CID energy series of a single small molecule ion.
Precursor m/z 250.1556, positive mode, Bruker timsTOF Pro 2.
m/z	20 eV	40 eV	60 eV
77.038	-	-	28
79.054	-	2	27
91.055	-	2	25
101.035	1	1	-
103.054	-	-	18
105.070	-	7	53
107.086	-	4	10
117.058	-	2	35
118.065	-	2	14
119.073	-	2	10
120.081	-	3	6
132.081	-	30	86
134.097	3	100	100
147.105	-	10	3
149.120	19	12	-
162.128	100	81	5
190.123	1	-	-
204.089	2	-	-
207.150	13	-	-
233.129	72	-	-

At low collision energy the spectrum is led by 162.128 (C11H16N+); at high energy, 134.097 (C9H12N+) takes over.
Q: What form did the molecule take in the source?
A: [M+H]+
Q: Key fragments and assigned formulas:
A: 233.129 C13H17N2O2+, 207.150 C12H19N2O+, 162.128 C11H16N+, 149.120 C10H15N+, 147.105 C10H13N+, 134.097 C9H12N+, 132.081 C9H10N+, 118.065 C8H8N+
Q: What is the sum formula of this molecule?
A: C13H19N3O2
Q: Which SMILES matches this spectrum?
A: c1(N(CC)CC(=O)NC(N)=O)ccc(C)cc1C
